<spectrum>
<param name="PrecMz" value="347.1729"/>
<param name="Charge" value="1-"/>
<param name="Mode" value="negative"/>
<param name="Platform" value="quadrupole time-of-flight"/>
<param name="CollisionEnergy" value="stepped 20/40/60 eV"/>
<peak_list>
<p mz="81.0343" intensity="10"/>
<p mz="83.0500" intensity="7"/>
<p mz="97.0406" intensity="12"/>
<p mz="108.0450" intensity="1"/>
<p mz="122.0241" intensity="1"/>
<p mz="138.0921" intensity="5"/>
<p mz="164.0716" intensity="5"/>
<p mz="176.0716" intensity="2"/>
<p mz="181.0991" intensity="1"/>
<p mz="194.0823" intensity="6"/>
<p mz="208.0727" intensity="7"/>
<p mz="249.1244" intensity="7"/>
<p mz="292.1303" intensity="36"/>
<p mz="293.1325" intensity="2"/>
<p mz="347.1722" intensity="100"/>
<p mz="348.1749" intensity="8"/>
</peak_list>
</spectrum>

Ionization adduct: [M-H]-
Calc. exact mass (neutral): 348.1798
Any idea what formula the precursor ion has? C17H23N4O4-
Product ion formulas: 249.1244 C13H17N2O3-, 208.0727 C9H10N3O3-, 194.0823 C10H12NO3-, 97.0406 C4H5N2O-, 81.0343 C5H5O-
Ion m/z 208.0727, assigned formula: C9H10N3O3-
Q: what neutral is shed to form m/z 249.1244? C4H6N2O
MolecularFormula: C17H24N4O4
Total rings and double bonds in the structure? 8
Can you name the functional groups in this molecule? amide, pyrazole
Which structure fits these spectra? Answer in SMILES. CCc1noc(CC)c1CC(=O)NC1COCC1Oc1cnn(C)c1
